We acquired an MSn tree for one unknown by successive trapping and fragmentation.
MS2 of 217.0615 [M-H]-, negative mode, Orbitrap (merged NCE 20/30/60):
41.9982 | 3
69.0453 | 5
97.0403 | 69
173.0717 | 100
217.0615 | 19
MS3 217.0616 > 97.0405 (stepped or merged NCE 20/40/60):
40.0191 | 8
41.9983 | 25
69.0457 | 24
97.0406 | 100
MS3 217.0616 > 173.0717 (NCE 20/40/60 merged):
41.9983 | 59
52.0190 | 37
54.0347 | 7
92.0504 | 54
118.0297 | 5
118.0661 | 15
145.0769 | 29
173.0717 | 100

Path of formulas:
C11H9N2O3- -(C7H4O2)-> C4H5N2O-
C11H9N2O3- -(CO2)-> C10H9N2O-
{"formula": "C11H10N2O3", "smiles": "c1(=O)[nH]cc(C)n1-c1cccc(C(=O)O)c1"}
